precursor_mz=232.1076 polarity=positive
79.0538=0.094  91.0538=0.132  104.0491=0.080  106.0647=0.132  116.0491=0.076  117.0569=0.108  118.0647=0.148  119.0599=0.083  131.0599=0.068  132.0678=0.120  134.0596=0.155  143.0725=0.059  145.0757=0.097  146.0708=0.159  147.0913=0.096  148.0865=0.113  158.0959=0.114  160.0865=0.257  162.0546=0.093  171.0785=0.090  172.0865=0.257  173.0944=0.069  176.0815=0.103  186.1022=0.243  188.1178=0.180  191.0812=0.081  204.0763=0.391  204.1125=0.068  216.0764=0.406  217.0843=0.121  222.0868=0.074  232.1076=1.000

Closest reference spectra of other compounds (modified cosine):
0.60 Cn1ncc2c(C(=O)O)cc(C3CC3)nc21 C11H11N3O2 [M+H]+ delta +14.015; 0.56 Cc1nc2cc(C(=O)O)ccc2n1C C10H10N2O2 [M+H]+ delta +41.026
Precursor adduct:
[M+H]+
Possible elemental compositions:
C9H17ClF3N (+0.7 ppm), C12H13N3O2 (-2.0 ppm), C7H13F4N3O (+3.7 ppm); 4 CHNOPSFCl formulas within 5 ppm
Neutral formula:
C12H13N3O2
Structure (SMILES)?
Cc1nn(C)c2nc(C3CC3)cc(C(=O)O)c12
Instrument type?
Orbitrap ID-X
CE:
NCE 45%
